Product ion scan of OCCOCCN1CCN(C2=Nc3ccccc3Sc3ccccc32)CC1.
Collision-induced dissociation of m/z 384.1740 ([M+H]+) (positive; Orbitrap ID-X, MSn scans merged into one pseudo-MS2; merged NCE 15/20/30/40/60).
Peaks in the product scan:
45.0335 53
70.0651 71
158.1174 71
169.0647 57
177.0573 79
178.0650 109
196.0755 199
209.0294 47
210.0372 391
219.0916 45
221.1073 999
228.0478 39
247.1228 296
253.0790 754
279.0949 182
384.1733 748
